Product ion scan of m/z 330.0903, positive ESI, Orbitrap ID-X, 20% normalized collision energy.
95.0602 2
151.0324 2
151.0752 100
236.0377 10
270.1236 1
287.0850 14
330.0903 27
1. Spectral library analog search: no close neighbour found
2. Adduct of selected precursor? [M+H]+
3. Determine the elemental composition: C16H15N3O3S
4. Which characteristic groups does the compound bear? methoxy, thioether, benzene ring, pyridine
5. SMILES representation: COc1cc(CSc2nc(=O)n3ccccc3n2)cc(OC)c1
